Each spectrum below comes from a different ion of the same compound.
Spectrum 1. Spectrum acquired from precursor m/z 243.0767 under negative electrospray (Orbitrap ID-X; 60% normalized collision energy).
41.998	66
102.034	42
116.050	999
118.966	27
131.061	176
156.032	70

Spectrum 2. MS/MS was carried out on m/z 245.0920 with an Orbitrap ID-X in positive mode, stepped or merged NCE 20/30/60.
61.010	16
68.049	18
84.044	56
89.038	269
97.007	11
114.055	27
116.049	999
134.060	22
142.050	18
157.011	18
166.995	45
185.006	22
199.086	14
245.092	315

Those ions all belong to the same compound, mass 244.0840 from 243.0767 as [M-H]-; 244.0847 from 245.0920 as [M+H]+.
formula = C13H12N2O3
fragments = from the [M+H]+ precursor, 116.049 C8H6N+; 89.038 C7H5+; 84.044 C4H6NO+
smiles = N#Cc1cccc(CN2C(=O)CCC2C(=O)O)c1
